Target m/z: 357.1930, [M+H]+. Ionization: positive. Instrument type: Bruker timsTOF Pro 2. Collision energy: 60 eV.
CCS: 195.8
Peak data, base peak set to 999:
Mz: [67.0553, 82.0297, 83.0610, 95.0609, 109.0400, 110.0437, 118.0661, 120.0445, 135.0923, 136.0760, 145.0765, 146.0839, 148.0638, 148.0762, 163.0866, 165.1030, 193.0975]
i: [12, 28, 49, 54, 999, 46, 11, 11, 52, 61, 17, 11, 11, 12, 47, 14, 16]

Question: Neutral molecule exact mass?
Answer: 356.1848
Question: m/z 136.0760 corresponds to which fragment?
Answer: C8H10NO+
Question: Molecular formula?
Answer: C19H24N4O3
Question: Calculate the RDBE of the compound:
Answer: 10
Question: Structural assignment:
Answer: Cc1c(C(=O)Nc2ccc3c(c2)N(C)CCO3)cnn1C1CCOCC1
